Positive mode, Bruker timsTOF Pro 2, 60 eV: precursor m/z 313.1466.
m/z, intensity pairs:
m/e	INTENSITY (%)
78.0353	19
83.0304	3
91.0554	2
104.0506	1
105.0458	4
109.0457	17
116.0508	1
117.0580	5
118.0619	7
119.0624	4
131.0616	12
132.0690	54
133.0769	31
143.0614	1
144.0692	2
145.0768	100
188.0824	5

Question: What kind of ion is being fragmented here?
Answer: [M+H]+
Question: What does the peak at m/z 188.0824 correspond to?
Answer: C10H10N3O+
Question: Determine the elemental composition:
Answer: C17H17FN4O
Question: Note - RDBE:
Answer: 11
Question: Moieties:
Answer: urea; benzene ring; pyridine; imidazole; aryl fluoride
Question: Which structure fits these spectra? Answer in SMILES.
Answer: O=C(NCCc1cn2ccccc2n1)NCc1ccc(F)cc1
